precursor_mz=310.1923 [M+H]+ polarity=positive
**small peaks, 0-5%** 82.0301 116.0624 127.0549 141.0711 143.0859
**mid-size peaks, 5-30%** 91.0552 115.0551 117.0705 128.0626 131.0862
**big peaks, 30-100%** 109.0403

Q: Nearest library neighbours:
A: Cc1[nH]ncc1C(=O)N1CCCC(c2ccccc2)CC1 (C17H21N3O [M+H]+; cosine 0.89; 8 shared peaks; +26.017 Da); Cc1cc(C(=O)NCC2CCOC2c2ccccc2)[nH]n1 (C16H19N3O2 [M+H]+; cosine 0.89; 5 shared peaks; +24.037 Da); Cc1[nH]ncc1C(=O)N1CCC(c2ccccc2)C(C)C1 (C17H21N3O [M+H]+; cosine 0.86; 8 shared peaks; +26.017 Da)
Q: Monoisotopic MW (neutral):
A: 309.1841
Q: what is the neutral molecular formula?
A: C19H23N3O
Q: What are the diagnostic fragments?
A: 91.0552 = benzyl/tropylium
Q: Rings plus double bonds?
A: 10
Q: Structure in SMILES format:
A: c1(C(=O)N2CCCC3(CCCc4ccccc43)C2)cnn(C)c1
Q: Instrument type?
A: Bruker timsTOF Pro 2
Q: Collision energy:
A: 60 eV
Q: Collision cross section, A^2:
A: 174.0
